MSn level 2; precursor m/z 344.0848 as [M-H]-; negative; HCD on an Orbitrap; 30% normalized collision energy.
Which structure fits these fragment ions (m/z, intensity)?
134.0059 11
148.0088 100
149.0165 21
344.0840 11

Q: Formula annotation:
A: C20H15N3OS
Q: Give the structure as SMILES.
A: C(=NNc1nc2ccccc2s1)c1cccc(Oc2ccccc2)c1
